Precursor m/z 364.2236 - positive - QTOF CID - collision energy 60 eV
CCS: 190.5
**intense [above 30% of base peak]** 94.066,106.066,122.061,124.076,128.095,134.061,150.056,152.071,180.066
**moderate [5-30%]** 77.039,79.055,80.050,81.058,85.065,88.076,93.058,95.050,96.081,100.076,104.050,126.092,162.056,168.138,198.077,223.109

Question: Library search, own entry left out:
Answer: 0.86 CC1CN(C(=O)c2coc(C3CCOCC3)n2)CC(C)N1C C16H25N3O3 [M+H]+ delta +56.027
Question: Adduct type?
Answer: [M+H]+
Question: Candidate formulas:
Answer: C19H29N3O4 (+1.4 ppm), C20H30FN3S (+5.2 ppm), C12H26FN9O3 (+5.7 ppm), C10H28F3N9S (+6.3 ppm), C17H28F3N3O2 (+8.2 ppm); 30 CHNOPSFCl formulas within 10 ppm
Question: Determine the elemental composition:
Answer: C19H29N3O4
Question: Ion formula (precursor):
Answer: C19H30N3O4+
Question: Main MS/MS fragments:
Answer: 180.066 C9H10NO3+; 152.071 C8H10NO2+; 150.056 C8H8NO2+; 122.061 C7H8NO+; 94.066 C6H8N+
Question: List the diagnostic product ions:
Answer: 100.076 = methylene-morpholinium
Question: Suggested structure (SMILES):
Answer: CCC1CN(C(=O)c2coc(C3CCOCC3)n2)CC1N1CCOCC1
